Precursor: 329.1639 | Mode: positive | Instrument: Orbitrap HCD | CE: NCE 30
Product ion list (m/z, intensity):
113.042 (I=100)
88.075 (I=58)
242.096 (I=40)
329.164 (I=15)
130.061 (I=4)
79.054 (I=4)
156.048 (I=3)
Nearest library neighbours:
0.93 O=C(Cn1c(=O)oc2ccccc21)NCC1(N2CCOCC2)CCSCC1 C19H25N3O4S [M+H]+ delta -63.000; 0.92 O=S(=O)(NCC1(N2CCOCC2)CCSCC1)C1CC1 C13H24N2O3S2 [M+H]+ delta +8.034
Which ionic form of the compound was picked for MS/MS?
[M+H]+
Anyone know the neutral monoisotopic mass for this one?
328.1569
Top-ranked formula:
C14H24N4O3S
State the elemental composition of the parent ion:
C14H25N4O3S+
What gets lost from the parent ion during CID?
C4H9NO (morpholine) to 242.096
DBE:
5
In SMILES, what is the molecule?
O=C1NCCN1C(=O)NCC1(N2CCOCC2)CCSCC1
